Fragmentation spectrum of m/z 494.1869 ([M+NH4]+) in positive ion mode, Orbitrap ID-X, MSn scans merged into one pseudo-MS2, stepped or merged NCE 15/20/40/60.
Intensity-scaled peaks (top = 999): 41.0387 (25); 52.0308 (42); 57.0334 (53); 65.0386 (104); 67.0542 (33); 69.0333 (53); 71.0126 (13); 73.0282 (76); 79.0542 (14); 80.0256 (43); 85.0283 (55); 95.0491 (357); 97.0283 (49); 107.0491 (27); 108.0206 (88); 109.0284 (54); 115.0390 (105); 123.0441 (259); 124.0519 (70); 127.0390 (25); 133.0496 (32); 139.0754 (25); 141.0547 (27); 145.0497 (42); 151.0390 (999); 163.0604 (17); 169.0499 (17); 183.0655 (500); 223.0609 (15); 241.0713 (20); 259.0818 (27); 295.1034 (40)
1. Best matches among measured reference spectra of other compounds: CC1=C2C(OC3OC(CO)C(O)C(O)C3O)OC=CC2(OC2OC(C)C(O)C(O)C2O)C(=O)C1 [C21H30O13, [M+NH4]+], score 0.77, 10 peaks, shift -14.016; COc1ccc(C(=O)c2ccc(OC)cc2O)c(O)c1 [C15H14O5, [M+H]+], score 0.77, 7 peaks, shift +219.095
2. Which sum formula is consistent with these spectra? C20H28O13
3. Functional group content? ester; alcohol; methoxy; glycoside; benzene ring
4. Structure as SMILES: COC(=O)c1ccc(OC)cc1OC1OC(COC2OCC(O)C(O)C2O)C(O)C(O)C1O
5. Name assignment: Primeverin
